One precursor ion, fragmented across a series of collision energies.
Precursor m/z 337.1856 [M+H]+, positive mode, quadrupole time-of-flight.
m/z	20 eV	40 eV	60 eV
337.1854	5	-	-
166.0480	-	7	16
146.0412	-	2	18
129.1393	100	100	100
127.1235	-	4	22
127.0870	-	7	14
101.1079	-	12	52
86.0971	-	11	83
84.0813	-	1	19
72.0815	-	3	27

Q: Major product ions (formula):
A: 166.0480 C6H7F3NO+, 146.0412 C6H6F2NO+, 129.1393 C7H17N2+, 127.1235 C7H15N2+, 127.0870 C6H11N2O+, 101.1079 C5H13N2+, 86.0971 C5H12N+, 84.0813 C5H10N+
Q: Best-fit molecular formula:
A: C14H23F3N4O2
Q: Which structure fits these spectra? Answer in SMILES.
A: CCN1CCCN(C(=O)NC2CC(=O)N(CC(F)(F)F)C2)CC1
